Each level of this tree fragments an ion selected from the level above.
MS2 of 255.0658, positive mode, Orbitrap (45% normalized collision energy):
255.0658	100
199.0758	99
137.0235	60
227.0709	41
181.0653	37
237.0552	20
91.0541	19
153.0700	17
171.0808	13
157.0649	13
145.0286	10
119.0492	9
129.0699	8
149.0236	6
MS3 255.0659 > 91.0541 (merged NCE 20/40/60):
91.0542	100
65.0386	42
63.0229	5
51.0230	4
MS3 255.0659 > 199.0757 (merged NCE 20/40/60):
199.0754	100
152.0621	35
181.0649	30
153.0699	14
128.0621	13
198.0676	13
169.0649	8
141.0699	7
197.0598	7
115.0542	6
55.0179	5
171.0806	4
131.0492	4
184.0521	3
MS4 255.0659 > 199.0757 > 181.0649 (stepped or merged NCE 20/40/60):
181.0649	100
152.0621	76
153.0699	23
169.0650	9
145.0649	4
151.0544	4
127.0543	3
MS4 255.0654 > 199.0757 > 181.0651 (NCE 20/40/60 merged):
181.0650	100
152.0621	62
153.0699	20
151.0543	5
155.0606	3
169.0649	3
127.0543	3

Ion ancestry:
C15H11O4+ -(C2O2)-> C13H11O2+ -(H2O)-> C13H9O+
C15H11O4+ -(C2O2)-> C13H11O2+ -(H2O)-> C13H9O+
- Precursor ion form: [M+H]+
- MolecularFormula: C15H10O4
- NP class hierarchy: Shikimates and Phenylpropanoids > Isoflavonoids > Isoflavones
- In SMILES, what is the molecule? O=c1c(-c2ccc(O)cc2)coc2cc(O)ccc12
- Putative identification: daidzein
- Family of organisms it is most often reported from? Fabaceae
